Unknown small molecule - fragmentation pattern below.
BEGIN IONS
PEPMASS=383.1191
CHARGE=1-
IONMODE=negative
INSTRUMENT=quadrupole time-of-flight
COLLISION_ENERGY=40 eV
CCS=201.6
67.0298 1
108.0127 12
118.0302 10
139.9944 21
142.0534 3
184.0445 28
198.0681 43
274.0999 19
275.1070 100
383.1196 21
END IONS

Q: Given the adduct [M-H]-, what is the neutral mass? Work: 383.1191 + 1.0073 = 384.1264 Da.
Filtering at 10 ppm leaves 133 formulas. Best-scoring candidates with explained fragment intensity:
C12H20N10OS2 +0.2 ppm, 100%
C16H21FN4O4S -1.0 ppm, 100%
C19H20N4O3S +2.0 ppm, 100%
C17H25N2O4PS -2.3 ppm, 100%
C18H25ClN2O3S -2.8 ppm, 100%
Both C19H20N4O3S and C12H20N10OS2 account for the product ions equally. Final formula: C19H20N4O3S (+2.0 ppm, RDBE 12).
The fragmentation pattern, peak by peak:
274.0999 C17H12N3O-, loss of C2H7NO2S
198.0681 C11H8N3O-, loss of C8H11NO2S
184.0445 C8H10NO2S-, loss of C11H9N3O
118.0302 C7H4NO-, loss of C12H15N3O2S
108.0127 C2H6NO2S-, loss of C17H13N3O
Identified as CN(C)S(=O)(=O)c1ccc(C(=O)Nc2cccc(Cn3ccnc3)c2)cc1 (molecular formula C19H20N4O3S).
